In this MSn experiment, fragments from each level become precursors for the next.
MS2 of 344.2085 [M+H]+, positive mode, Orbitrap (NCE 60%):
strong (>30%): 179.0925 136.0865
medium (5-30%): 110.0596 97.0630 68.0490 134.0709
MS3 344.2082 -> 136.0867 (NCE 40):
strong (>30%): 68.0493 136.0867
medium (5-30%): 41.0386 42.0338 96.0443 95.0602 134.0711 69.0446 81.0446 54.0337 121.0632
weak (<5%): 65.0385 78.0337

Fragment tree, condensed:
C18H26N5O2+ -(C11H16N2O2)-> C7H10N3+
formula: C18H25N5O2
smiles: Cc1nc2n(n1)CC(NC(=O)Nc1cccc(OCC(C)C)c1)CC2
